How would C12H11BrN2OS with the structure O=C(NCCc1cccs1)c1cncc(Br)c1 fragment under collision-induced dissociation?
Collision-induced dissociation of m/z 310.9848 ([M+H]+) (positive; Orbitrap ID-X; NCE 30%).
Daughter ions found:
strong (>30%): 111.0261 [C6H7S+]
medium (5-30%): 183.9393 [C6H3BrNO+] 200.9658 [C6H6BrN2O+] 310.9849 [C12H12BrN2OS+]
weak (<5%): 212.9659 [C7H6BrN2O+]
